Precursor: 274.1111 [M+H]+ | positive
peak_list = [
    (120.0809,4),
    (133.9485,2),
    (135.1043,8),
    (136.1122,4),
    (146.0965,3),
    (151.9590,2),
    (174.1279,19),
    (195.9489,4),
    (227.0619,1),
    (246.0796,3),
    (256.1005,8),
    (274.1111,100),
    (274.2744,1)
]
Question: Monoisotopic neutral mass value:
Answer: 273.1035
Question: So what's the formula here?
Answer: C12H19NO4S
Question: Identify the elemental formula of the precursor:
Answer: C12H20NO4S+
Question: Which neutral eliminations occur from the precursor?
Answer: H2O (water) to 256.1005; C2H4 (ethylene) to 246.0796
Question: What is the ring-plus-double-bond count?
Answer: 4
Question: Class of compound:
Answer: Benzenoids > Benzene and substituted derivatives > Toluenes
Question: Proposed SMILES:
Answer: CCN(CC(O)CS(=O)(=O)O)c1cccc(C)c1
Question: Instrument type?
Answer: Orbitrap ID-X
Question: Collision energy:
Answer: NCE 20%
